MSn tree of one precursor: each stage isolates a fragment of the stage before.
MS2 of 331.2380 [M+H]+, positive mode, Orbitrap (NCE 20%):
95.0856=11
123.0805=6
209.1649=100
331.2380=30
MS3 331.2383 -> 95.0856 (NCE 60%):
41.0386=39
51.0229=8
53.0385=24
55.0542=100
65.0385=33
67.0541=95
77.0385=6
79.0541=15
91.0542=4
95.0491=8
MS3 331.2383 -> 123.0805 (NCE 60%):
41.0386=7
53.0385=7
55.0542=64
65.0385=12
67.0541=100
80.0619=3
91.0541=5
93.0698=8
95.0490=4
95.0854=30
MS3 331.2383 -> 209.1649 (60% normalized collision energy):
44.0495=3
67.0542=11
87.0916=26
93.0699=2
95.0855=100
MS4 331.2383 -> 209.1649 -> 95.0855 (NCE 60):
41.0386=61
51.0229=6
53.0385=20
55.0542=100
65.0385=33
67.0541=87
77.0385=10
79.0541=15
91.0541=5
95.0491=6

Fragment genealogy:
C20H31N2O2+ -(C13H20N2O2)-> C7H11+
C20H31N2O2+ -(C12H20N2O)-> C8H11O+
C20H31N2O2+ -(C8H10O)-> C12H21N2O+ -(C5H10N2O)-> C7H11+
{"formula": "C20H30N2O2", "smiles": "O=C(C1CC2CCC1C2)N1CCN(C(=O)C2CC3CCC2C3)CC1"}
